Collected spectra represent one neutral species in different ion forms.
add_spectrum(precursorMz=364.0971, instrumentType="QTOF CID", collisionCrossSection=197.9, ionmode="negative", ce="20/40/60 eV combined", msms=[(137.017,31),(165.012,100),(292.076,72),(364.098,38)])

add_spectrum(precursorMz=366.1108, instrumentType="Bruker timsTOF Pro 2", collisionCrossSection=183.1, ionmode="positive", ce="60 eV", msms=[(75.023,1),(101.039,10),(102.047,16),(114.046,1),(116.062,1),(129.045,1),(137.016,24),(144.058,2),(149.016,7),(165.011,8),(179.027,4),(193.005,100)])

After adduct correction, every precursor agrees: 365.1044 from 364.0971 as [M-H]-; 365.1035 from 366.1108 as [M+H]+.
Question: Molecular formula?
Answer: C18H20ClNO5
Question: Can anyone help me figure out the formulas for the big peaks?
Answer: from the [M+H]+ precursor, 193.005 C10H6ClO2+, 165.011 C9H6ClO+, 137.016 C8H6Cl+, 102.047 C8H6+, 101.039 C8H5+
Question: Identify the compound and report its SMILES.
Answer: Cc1c(C(=O)N(CCC(=O)O)C2CCOCC2)oc2ccc(Cl)cc12
Question: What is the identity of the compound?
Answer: 3-[1-(5-chloro-3-methyl-1-benzofuran-2-yl)-N-(oxan-4-yl)formamido]propanoic acid
